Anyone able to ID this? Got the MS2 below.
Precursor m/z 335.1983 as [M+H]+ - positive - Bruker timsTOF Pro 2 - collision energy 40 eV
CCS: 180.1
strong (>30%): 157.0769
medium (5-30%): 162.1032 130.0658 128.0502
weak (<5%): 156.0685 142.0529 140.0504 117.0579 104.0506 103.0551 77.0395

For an [M+H]+ ion, the uncharged species has mass 335.1983 - 1.0073 = 334.1910 Da.
At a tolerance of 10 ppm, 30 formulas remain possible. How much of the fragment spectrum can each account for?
C19H22N6 +1.3 ppm, 96%
C16H23FN6O -2.1 ppm, 98%
C18H27ClN4 -4.2 ppm, 95%
C16H26N6S -8.8 ppm, 96%
Result: C19H22N6 (+1.3 ppm, RDBE 12). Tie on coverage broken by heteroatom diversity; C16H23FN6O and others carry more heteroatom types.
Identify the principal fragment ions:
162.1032 C9H12N3+, loss of C10H11N3
157.0769 C10H9N2+, loss of C9H14N4
128.0502 C9H6N+, loss of C10H17N5
Substructure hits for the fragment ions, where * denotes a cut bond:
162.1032 *CC1CCCN1c1cccnn1
157.0769 *Cc1cnn(-c2ccccc2)c1
All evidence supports C19H22N6 with the connectivity c1ccc(N2CCCC2CNCc2cnn(-c3ccccc3)c2)nn1.
